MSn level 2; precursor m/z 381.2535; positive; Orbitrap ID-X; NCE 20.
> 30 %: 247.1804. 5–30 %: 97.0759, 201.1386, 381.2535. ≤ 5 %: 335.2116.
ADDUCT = [M+H]+
CANDIDATE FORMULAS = C24H32N2O2 (-0.4 ppm), C16H36N4O4S (+1.3 ppm), C19H33ClN6 (+1.8 ppm), C22H37O3P (-4.8 ppm); 15 CHNOPSFCl formulas within 5 ppm
FORMULA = C24H32N2O2
NEUTRAL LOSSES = C2H6O (ethanol) to 335.2116
NAME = Eprazinone
SMILES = c1ccccc1C(CN1CCN(CC(C)C(=O)c2ccccc2)CC1)OCC
